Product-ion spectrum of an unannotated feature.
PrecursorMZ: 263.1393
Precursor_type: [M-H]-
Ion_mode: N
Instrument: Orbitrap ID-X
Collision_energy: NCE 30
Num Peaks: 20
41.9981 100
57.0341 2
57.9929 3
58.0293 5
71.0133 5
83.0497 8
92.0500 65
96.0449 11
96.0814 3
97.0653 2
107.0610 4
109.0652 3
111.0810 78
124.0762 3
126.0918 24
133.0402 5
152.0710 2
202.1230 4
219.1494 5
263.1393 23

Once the [M-H]- adduct is accounted for, M = 263.1393 + 1.0073 = 264.1466 Da.
Of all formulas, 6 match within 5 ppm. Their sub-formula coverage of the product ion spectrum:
C9H21ClN6O +0.1 ppm, 72%
C8H21N6O2P +0.8 ppm, 96%
C12H22F2N2S -2.3 ppm, 22%
C7H17FN8O2 +2.8 ppm, 96%
C14H20N2O3 -3.1 ppm, 100%
C14H20N2O3 accounts for the largest share of fragment intensity and is selected (-3.1 ppm, RDBE 6).
Which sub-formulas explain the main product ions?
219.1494 C13H19N2O-, loss of CO2
126.0918 C7H12NO-, loss of C7H7NO2
111.0810 C7H11O-, loss of C7H8N2O2
96.0449 C5H6NO-, loss of C9H13NO2
92.0500 C6H6N-, loss of C8H13NO3
83.0497 C5H7O-, loss of C9H12N2O2
71.0133 C3H3O2-, loss of C11H16N2O
58.0293 C2H4NO-, loss of C12H15NO2
41.9981 CNO-, loss of C13H19NO2; cyanate
Portions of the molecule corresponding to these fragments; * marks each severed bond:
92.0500 *Nc1ccccc1
Confirmed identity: Vorinostat, C14H20N2O3, O=C(CCCCCCC(=O)Nc1ccccc1)NO
What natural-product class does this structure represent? Amino acids and Peptides / Small peptides
Name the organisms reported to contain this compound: Humicola fuscoatra
